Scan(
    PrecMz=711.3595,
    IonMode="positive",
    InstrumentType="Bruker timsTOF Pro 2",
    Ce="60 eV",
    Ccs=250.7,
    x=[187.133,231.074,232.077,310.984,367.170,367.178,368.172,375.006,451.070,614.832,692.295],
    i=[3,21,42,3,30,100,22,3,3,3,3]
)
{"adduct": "[2M+Na]+", "neutral_mass": "344.1848", "formula": "C18H24N4O3", "rdbe": "9", "smiles": "CCC(NC(=O)C1CCCN1C(=O)c1ccco1)c1cnn(CC)c1", "name": "N-[1-(1-ethyl-1H-pyrazol-4-yl)propyl]-1-(furan-2-carbonyl)pyrrolidine-2-carboxamide"}
